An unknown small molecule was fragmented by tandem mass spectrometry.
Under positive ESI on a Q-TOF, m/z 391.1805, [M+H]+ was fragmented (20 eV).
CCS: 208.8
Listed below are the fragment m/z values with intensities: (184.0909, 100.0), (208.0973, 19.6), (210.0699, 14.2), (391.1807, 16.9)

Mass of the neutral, [M+H]+ basis: 391.1805 - 1.0073 = 390.1732 Da
Mass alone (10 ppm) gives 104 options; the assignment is C19H26N4O3S, error +1.7 ppm, RDBE 9.
Explaining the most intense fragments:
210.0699 C9H12N3OS+, loss of C10H15NO2
208.0973 C11H14NO3+, loss of C8H13N3S
184.0909 C8H14N3S+, loss of C11H13NO3
Fragmentation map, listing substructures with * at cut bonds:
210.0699 *C(=O)Nc1ncc(C2CCNCC2)s1
208.0973 *C(=O)c1[nH]c(C)c(C(=O)OC(C)C)c1C
184.0909 *Nc1ncc(C2CCNCC2)s1
Hence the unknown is c1(C(=O)Nc2ncc(C3CCNCC3)s2)[nH]c(C)c(C(=O)OC(C)C)c1C, corresponding to C19H26N4O3S.
